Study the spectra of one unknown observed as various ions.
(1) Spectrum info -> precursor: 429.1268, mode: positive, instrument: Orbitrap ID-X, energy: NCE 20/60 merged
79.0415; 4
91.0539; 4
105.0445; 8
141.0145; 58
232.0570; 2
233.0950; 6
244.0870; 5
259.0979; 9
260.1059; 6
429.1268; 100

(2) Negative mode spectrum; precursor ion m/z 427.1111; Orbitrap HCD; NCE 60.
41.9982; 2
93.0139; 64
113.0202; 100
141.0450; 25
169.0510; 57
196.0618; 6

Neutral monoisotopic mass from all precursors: 428.1195 from 429.1268 as [M+H]+, 428.1184 from 427.1111 as [M-H]-.
1. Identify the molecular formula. C23H14F2N6O
2. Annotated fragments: from the [M-H]- precursor, 196.0618 C10H6N5-; 113.0202 C6H3F2-; 93.0139 C6H2F-
3. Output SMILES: O=C(Nc1cccc(-c2ccc3nnc(-c4ccncc4)n3n2)c1)c1c(F)cccc1F
